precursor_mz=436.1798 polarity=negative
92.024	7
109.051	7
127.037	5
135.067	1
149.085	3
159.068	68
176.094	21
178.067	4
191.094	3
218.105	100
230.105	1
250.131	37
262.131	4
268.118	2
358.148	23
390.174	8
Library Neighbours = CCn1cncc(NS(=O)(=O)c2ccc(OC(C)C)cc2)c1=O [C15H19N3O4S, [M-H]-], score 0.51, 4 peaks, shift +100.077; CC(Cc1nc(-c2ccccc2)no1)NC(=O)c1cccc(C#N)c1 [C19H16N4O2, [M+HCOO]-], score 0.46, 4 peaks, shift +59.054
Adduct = [M+HCOO]-
Formula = C19H23F2N5O2
Fragments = 390.174 C19H22F2N5O2-, 358.148 C18H18F2N5O-, 250.131 C11H16N5O2-, 218.105 C10H12N5O-, 176.094 C8H10N5-, 159.068 C8H7N4-, 127.037 C7H5F2-, 92.024 C4H2N3-
Groups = amide; methoxy; benzene ring; pyrrolidine; pyrimidine; aryl fluoride
Smiles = Fc1ccc(F)c(CCCC(=O)NC2CN(c3ccnc(N)n3)CC2OC)c1
Instrument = Bruker timsTOF Pro 2
Collision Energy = 40 eV
Ccs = 208.2
